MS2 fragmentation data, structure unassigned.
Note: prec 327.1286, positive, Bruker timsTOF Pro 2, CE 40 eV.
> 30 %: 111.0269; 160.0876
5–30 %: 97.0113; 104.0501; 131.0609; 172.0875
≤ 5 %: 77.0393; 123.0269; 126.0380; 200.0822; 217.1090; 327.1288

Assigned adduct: [M+H]+. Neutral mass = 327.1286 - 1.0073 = 326.1213 Da.
Elemental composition C17H18N4OS (+3.7 ppm, RDBE 11), picked from 53 formulas within 10 ppm.
Product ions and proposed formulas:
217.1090 C11H13N4O+, loss of C6H6S
172.0875 C10H10N3+, loss of C7H9NOS
160.0876 C9H10N3+, loss of C8H9NOS
111.0269 C6H7S+, loss of C11H12N4O
97.0113 C5H5S+, loss of C12H14N4O
Correct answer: c1ccccc1-c1nc(C)nn1CC(=O)NCCc1cccs1 with formula C17H18N4OS
